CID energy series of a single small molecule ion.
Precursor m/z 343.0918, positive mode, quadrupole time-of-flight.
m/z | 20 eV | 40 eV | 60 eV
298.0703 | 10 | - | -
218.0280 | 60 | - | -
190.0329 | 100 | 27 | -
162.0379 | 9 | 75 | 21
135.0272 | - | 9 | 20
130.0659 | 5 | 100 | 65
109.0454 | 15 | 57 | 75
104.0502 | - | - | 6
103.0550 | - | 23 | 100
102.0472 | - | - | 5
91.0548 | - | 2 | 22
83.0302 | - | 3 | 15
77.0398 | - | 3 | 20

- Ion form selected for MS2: [M+H]+
- Major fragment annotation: 218.0280 C11H8NO2S+, 109.0454 C7H6F+
- Candidate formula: C18H15FN2O2S
- Structure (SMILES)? O=C(Cn1cc(-c2ccccc2)sc1=O)NCc1ccccc1F
- Substance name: N-[(2-fluorophenyl)methyl]-2-(2-oxo-5-phenyl-2,3-dihydro-1,3-thiazol-3-yl)acetamide
